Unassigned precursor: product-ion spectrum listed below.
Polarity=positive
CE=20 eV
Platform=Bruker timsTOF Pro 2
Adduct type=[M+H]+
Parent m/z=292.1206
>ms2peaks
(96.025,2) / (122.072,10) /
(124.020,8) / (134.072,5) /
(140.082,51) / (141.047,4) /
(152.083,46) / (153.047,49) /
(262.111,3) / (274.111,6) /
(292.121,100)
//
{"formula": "C13H14FN5O2", "smiles": "O=C(NCC1CCOC1c1ncn[nH]1)c1ncccc1F"}
